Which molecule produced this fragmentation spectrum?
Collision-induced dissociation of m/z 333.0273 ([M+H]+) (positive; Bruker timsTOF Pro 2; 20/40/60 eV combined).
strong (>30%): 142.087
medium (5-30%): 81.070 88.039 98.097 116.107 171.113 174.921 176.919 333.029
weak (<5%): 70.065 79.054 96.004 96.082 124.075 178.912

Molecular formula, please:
C12H17BrN2O2S
Please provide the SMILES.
O=C(NCc1sccc1Br)N1CCCC(CO)C1
